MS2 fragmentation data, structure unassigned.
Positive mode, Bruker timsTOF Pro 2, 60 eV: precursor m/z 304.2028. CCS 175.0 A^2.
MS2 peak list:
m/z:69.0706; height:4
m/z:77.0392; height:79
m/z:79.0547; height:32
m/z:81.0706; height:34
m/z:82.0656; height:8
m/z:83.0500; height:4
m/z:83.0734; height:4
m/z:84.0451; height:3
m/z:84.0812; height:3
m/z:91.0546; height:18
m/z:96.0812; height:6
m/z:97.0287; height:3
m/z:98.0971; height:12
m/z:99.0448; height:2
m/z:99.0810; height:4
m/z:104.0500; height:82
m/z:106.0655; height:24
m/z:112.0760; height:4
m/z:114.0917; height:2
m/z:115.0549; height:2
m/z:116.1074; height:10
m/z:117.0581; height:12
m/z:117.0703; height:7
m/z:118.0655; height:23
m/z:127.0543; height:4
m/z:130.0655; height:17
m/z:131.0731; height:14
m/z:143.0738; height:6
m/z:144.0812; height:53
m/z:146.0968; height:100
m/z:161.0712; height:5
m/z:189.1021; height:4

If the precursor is [M+H]+, then M = 304.2028 - 1.0073 = 303.1955 Da.
How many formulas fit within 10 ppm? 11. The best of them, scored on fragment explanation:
C10H25N9S +0.5 ppm, 38%
C17H25N3O2 +2.8 ppm, 99%
C10H22FN9O +7.9 ppm, 45%
C12H23F2N7 -9.2 ppm, 41%
m/z 99.0448 -> C5H7O2+ (from C17H25N3O2); no match within C10H22FN9O.
Chosen: C17H25N3O2. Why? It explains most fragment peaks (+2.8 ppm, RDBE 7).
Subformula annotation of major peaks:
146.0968 C10H12N+, loss of C7H14N2O2
144.0812 C10H10N+, loss of C7H16N2O2
118.0655 C8H8N+, loss of C9H18N2O2
106.0655 C7H8N+, loss of C10H18N2O2
104.0500 C7H6N+, loss of C10H20N2O2
91.0546 C7H7+, loss of C10H19N3O2
81.0706 C6H9+, loss of C11H17N3O2
79.0547 C6H7+, loss of C11H19N3O2
77.0392 C6H5+, loss of C11H21N3O2; phenyl
Which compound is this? 2-(hydroxymethyl)-3-methyl-N-(1-phenylpyrrolidin-3-yl)pyrrolidine-1-carboxamide, C17H25N3O2, SMILES CC1CCN(C(=O)NC2CCN(c3ccccc3)C2)C1CO.
